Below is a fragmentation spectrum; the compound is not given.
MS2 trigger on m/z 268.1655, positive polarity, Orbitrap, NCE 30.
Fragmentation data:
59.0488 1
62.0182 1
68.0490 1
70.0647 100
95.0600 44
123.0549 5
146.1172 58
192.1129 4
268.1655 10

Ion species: [M+H]+. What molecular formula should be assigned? C13H21N3O3. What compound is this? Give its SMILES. COCCOC1CCN(C(=O)Cc2cnn(C)c2)C1.
